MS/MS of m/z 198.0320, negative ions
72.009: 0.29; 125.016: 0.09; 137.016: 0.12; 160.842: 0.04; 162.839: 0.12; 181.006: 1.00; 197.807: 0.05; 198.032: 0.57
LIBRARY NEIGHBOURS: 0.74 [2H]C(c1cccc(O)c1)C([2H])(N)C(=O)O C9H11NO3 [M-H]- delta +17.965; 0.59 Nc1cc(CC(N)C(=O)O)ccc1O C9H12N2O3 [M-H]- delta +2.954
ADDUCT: [M-H]-
NEUTRAL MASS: 199.0400
FORMULA: C9H10ClNO2
FRAGMENTS: 181.006 C9H6ClO2-; 137.016 C8H6Cl-; 125.016 C7H6Cl-; 72.009 C2H2NO2-
RDBE: 5
CLASS: Organic acids and derivatives > Carboxylic acids and derivatives > Amino acids, peptides, and analogues
SMILES: NC(Cc1ccc(Cl)cc1)C(=O)O
NAME: Fenclonine
INSTRUMENT: Orbitrap ID-X, MSn scans merged into one pseudo-MS2
COLLISION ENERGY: stepped or merged NCE 20/30/40/60
